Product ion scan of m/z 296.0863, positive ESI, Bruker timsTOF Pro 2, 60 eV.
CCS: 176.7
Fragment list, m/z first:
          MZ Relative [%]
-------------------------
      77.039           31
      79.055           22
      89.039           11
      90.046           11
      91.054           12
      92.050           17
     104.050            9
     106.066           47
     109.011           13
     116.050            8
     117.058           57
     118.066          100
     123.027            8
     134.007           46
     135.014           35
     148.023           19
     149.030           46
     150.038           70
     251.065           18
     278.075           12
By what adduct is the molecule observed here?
[M+H]+
Neutral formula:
C16H13N3OS
Compound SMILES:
Cc1cncc(-c2csc(-c3cccc(C(N)=O)c3)n2)c1
Assigned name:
3-[4-(5-methylpyridin-3-yl)-1,3-thiazol-2-yl]benzamide
